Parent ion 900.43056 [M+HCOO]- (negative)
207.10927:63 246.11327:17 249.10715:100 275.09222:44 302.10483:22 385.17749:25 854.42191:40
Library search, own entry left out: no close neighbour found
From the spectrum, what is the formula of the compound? C46H52BF2N11O3
Write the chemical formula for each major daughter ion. 854.42191 C46H51BF2N11O3-, 302.10483 C17H12N5O-
Enter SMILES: Cc1cc(C)n2c1C=C1C=CC(CCC(=O)NCCN3CCN(CC=CC(=O)N4CCCC(n5nc(-c6ccc(Oc7ccccc7)cc6)c6c(N)ncnc65)C4)CC3)=[N+]1[B-]2(F)F
Instrument: Orbitrap ID-X
Collision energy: merged NCE 15/20/60
